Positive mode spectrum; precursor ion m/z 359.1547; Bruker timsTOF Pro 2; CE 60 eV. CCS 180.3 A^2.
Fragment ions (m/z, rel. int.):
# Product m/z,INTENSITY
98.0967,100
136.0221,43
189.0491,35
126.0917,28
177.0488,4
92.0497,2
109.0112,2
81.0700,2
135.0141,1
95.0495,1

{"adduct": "[M+H]+", "candidate_formulas": "C18H22N4O2S (+3.0 ppm), C15H18N8O3 (-7.7 ppm), C18H19FN4O3 (+9.2 ppm), C12H27FN4O3S2 (-9.6 ppm), C14H24F2O8 (+9.8 ppm); 77 CHNOPSFCl formulas within 10 ppm", "formula": "C18H22N4O2S", "fragments": "189.0491 C10H9N2S+, 177.0488 C9H9N2S+, 126.0917 C7H12NO+, 98.0967 C6H12N+", "smiles": "O=C(CN1CCCCCC1=O)NCCc1nc(-c2ccccn2)cs1"}
